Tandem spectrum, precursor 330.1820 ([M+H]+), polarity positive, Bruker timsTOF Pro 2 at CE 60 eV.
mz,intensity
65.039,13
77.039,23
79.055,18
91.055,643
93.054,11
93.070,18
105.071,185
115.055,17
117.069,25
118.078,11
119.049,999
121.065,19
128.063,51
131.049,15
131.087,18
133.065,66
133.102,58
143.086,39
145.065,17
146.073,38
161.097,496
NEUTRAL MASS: 329.1739
PRECURSOR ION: C18H24N3O3+
FRAGMENTS: 161.097 C11H13O+, 119.049 C8H7O+, 91.055 C7H7+
DIAGNOSTIC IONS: 91.055 = benzyl/tropylium; 77.039 = phenyl
FORMULA: C18H23N3O3
RDBE: 9
GROUPS: alcohol; tertiary amine; benzene ring; pyrrolidine
SMILES: C1(O)CC(c2nnc(C)o2)N(Cc2cccc3c2OC(C)(C)C3)C1
